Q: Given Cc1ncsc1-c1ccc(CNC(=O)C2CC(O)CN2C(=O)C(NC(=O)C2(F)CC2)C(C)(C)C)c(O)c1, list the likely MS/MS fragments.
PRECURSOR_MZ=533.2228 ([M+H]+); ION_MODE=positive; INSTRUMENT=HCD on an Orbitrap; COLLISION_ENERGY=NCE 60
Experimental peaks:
- 204.0480/100% C11H10NOS+
- 176.0530/3% C10H10NS+
- 172.1134/21% C9H15FNO+
- 131.0815/27% C5H11N2O2+
- 116.0506/3% C5H7FNO+
- 104.0506/9% C4H7FNO+
- 86.0600/57% C4H8NO+
- 69.0698/3% C5H9+
- 68.0494/9% C4H6N+
